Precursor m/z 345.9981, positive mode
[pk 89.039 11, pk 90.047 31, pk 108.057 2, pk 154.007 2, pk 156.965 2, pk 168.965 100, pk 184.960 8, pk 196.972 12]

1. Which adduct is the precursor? [M+H]+
2. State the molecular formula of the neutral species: C10H12BrN5O2S
3. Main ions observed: 168.965 C7H6Br+, 90.047 C7H6+, 89.039 C7H5+
4. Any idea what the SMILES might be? Cc1ccc(S(=O)(=O)NCc2nnn(C)n2)c(Br)c1
5. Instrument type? Bruker timsTOF Pro 2
6. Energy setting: 40 eV
7. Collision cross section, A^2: 165.1
